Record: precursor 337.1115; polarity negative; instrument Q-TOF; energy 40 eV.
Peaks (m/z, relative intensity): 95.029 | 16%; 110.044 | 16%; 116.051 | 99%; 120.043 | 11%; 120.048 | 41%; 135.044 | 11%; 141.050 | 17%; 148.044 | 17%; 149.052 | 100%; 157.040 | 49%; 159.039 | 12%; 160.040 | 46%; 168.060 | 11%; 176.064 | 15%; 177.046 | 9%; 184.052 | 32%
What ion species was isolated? [M-H]-. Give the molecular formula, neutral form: C18H15FN4O2. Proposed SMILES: O=C(CNC(=O)c1ccccc1)Nc1cnn(-c2ccccc2F)c1.
